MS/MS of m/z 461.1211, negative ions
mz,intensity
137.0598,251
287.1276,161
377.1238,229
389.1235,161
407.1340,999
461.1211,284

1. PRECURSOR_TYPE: [M+Cl]-
2. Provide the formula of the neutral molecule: C20H26O10
3. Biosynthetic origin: Terpenoids > Triterpenoids
4. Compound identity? yadanziolide A
5. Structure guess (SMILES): C1(C)=CC(=O)C(O)C2(C)C1CC1OC(=O)C(O)C3(O)C4(CO)OCC13C2C(O)C4O
6. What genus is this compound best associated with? Brucea
7. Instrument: Orbitrap ID-X
8. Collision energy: NCE 20/30/60 merged
